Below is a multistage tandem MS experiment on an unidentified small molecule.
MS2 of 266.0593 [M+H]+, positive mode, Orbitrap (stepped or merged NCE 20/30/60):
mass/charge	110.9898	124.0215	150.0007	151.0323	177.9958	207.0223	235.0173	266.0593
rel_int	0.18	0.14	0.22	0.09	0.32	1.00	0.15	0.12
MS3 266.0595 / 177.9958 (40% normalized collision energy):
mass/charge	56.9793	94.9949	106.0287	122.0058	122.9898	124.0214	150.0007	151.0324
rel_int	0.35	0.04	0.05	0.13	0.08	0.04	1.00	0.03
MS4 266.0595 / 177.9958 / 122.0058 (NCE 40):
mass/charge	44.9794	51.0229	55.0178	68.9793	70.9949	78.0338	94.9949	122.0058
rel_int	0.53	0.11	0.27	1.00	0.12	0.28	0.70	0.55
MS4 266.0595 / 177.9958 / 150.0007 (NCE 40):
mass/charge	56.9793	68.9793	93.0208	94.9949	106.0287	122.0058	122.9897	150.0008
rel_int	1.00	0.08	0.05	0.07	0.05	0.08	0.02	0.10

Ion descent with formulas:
C11H12N3O3S+, minus C3H8N2O gives C8H4NO2S+, minus C2O2 gives C6H4NS+
C11H12N3O3S+, minus C3H8N2O gives C8H4NO2S+, minus CO gives C7H4NOS+
Question: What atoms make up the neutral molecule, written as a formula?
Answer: C11H11N3O3S
Question: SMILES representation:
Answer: CNC(=O)CNC(=O)c1cnc(-c2ccco2)s1
